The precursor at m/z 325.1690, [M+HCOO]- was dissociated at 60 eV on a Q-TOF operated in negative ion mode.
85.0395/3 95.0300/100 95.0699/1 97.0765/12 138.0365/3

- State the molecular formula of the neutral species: C14H21FN4O
- Which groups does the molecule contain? amide, guanidine, benzene ring, aryl fluoride
- What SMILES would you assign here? CC(C)CNC(N)=NCCNC(=O)c1ccc(F)cc1
